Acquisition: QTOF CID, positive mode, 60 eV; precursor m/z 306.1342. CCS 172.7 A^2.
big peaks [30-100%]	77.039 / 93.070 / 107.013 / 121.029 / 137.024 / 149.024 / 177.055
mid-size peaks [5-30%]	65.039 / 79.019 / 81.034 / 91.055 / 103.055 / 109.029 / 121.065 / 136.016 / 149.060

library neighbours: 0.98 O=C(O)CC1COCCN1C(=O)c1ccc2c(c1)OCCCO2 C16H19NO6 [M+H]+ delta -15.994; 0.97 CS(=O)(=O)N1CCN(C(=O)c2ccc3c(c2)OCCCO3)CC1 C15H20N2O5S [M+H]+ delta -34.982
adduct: [M+H]+
neutral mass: 305.1263
formula: C16H19NO5
smiles: C1CCN(C(=O)c2ccc3c(c2)OCCCO3)C1CC(=O)O
name: 2-[1-(3,4-dihydro-2H-1,5-benzodioxepine-7-carbonyl)pyrrolidin-2-yl]acetic acid
